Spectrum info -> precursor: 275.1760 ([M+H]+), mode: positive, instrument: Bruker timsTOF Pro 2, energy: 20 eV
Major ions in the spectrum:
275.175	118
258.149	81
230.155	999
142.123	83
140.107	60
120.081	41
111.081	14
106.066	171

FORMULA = C16H22N2O2
FRAGMENTS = 258.149 C16H20NO2+; 230.155 C15H20NO+; 142.123 C8H16NO+; 140.107 C8H14NO+; 106.066 C7H8N+
NEUTRAL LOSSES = H3N (ammonia) to 258.149; CH3NO (formamide (or NH3 + CO)) to 230.155
SMILES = NC(C(=O)N1CCC2OCCCC2C1)c1ccccc1
